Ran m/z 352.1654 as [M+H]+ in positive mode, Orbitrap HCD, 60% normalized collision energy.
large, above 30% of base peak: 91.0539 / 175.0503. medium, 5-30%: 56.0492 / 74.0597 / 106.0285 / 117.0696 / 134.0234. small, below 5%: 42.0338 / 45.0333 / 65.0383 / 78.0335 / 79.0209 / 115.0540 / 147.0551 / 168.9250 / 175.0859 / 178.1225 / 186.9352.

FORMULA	C20H21N3O3
SMILES	Cc1nc2cc(NC(=O)N3CCOC(Cc4ccccc4)C3)ccc2o1
